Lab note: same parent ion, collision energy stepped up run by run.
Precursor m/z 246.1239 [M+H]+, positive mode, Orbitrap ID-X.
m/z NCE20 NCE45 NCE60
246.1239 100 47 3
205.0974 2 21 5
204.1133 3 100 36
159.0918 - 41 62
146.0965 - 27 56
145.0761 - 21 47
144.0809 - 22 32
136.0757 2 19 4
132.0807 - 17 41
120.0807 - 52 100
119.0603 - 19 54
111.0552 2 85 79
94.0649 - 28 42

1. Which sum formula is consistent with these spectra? C13H15N3O2
2. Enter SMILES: CC(=O)Nc1ccc(C2=NNC(=O)CC2C)cc1
